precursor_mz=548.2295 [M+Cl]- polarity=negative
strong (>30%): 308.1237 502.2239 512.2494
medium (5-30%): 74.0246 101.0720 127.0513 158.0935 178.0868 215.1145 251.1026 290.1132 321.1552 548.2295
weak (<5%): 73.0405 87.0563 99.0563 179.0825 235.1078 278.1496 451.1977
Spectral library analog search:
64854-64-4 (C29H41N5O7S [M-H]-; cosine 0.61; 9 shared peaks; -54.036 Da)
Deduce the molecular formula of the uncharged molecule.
C26H35N5O6
Compound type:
Amino acids, peptides, and analogues
Any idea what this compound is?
DAMGO
Assigned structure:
CC(NC(=O)C(N)Cc1ccc(O)cc1)C(=O)NCC(=O)N(C)C(Cc1ccccc1)C(=O)NCCO
Which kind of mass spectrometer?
Orbitrap ID-X
Which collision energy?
NCE 20/30/60 merged
